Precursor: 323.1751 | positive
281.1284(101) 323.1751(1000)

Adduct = [M+H]+
Formula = C20H22N2O2
Fragments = 281.1284 C17H17N2O2+
Neutral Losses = C3H6 (propene) to 281.1284
Smiles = CCCCCCNC(=O)c1cc(-c2ccco2)nc2ccccc12
Instrument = Orbitrap ID-X
Collision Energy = NCE 20%
